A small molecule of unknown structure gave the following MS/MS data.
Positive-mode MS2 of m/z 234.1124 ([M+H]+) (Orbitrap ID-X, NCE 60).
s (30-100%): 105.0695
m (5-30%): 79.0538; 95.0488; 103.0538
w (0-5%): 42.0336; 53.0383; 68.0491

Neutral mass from [M+H]+: 234.1124 - 1.0073 = 233.1051 Da.
There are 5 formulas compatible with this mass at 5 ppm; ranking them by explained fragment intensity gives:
C13H15NO3 -0.3 ppm, 100%
C11H17F2NS +0.6 ppm, 86%
C6H15N7OS -3.2 ppm, 23%
C13H15NO3 (-0.3 ppm, RDBE 7) gives the best fit to the product ions.
Peak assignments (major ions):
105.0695 C8H9+, loss of C5H7NO3
103.0538 C8H7+, loss of C5H9NO3
79.0538 C6H7+, loss of C7H9NO3
Confirmed: Cc1ccc(CN2CC(C(=O)O)CC2=O)cc1 (C13H15NO3).
